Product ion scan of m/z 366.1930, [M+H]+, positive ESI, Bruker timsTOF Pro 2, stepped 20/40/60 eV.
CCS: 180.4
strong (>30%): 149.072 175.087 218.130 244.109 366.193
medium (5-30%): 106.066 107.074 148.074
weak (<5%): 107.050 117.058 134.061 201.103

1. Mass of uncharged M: 365.1852
2. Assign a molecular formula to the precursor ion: C20H24N5O2+
3. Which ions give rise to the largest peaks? 244.109 C13H14N3O2+, 218.130 C12H16N3O+, 175.087 C10H11N2O+
4. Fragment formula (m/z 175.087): C10H11N2O+
5. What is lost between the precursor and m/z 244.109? C7H10N2
6. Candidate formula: C20H23N5O2
7. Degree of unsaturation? 12
8. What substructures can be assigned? aniline nitrogen; urea; benzene ring; pyridine; piperazine
9. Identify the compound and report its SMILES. Cc1cncc(CNC(=O)N2CCN(c3nc4cc(C)ccc4o3)CC2)c1
